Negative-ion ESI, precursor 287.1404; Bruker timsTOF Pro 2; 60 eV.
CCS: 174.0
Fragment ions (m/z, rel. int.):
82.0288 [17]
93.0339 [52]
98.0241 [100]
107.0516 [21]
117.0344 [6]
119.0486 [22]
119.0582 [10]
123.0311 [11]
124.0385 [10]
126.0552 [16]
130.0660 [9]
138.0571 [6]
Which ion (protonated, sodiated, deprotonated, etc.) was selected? [M-H]-. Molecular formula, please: C16H20N2O3. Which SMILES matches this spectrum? CCN1CC(C(=O)NC2COc3ccccc3C2)CC1=O.
